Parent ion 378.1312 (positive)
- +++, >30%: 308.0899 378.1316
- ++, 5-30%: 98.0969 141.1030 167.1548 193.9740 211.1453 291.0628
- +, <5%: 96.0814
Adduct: [M+H]+
Formula: C18H23N3O2S2
Groups: amide; piperidine; thiophene; thiazole
Name: N-({1-[2-(thiophen-3-yl)-1,3-thiazole-5-carbonyl]piperidin-3-yl}methyl)butanamide
Smiles: CCCC(=O)NCC1CCCN(C(=O)c2cnc(-c3ccsc3)s2)C1
Instrument: Bruker timsTOF Pro 2
Collision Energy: 20 eV
Ccs: 193.9
